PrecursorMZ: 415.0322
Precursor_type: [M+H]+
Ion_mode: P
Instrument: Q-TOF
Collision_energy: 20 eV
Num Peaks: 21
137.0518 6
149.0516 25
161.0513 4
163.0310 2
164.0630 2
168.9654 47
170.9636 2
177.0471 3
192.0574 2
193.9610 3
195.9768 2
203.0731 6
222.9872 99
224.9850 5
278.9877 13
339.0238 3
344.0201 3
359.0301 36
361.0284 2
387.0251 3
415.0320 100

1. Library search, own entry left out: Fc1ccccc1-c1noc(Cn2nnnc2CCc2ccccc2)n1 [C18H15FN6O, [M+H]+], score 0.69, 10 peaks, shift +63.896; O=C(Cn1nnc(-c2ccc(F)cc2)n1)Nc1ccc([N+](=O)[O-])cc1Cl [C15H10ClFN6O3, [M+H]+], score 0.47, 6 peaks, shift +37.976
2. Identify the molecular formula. C17H12BrFN6O
3. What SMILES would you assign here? n1c(-c2ccccc2F)noc1Cn1nnnc1Cc1ccc(Br)cc1
